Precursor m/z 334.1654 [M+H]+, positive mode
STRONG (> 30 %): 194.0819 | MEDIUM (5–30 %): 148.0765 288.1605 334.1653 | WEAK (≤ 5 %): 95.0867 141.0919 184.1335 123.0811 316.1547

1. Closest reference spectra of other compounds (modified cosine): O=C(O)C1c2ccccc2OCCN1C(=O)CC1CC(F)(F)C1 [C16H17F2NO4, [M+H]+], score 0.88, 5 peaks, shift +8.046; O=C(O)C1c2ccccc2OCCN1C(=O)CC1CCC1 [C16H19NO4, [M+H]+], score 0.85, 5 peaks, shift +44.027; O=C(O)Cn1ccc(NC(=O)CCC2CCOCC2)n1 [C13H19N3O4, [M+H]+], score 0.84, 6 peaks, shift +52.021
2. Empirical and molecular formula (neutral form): C18H23NO5
3. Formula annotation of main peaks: 288.1605 C17H22NO3+; 194.0819 C10H12NO3+; 148.0765 C9H10NO+; 141.0919 C8H13O2+; 95.0867 C7H11+
4. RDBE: 8
5. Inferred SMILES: O=C(O)C1c2ccccc2OCCN1C(=O)CCC1CCOCC1
6. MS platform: Bruker timsTOF Pro 2
7. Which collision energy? 20 eV
8. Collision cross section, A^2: 174.1
